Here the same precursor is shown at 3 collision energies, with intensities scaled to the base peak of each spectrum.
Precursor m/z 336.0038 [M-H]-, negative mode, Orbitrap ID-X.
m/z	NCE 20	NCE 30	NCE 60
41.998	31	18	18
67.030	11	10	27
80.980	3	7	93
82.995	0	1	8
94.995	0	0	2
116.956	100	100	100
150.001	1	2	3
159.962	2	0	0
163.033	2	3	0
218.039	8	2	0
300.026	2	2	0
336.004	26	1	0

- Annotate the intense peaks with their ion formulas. 116.956 C4H2ClS-; 80.980 C4HS-; 67.030 C3H3N2-; 41.998 CNO-
- Which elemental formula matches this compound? C14H12ClN3OS2
- Putative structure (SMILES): O=C(NCC(c1cccs1)n1cccn1)c1ccc(Cl)s1
